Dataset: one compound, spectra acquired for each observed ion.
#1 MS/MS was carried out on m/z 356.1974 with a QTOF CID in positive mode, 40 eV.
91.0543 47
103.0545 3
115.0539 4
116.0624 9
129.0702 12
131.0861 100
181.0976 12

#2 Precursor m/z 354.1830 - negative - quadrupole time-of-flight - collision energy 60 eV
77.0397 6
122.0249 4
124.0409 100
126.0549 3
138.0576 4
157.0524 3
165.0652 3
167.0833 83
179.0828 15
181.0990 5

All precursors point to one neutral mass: 355.1901 from 356.1974 as [M+H]+, 355.1903 from 354.1830 as [M-H]-.
1. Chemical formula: C20H25N3O3
2. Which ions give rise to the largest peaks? from the [M-H]- precursor, 181.0990 C9H13N2O2-, 179.0828 C9H11N2O2-, 167.0833 C8H11N2O2-, 124.0409 C6H6NO2-, 77.0397 C6H5-
3. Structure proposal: CC12CN(CC(=O)NC(c3ccccc3)C3CC3)CC1(C)C(=O)NC2=O
